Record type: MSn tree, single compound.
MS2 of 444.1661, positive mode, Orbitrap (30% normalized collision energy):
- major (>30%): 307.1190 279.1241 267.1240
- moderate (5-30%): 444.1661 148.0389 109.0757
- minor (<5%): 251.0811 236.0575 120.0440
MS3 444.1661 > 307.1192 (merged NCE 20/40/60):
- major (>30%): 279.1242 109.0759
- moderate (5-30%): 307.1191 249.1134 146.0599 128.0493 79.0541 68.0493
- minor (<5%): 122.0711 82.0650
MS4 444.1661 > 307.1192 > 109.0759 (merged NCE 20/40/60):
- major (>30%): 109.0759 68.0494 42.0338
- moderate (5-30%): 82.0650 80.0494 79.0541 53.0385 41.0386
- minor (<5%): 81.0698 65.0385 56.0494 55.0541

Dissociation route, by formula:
C24H22N5O4+ -(C7H7NO2)-> C17H15N4O2+
1. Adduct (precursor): [M+H]+
2. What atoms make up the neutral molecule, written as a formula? C24H21N5O4
3. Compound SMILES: Cc1cc(C)n(-c2nc(-c3ccccc3)cc(=O)n2CC(=O)Nc2ccc3c(c2)OCO3)n1
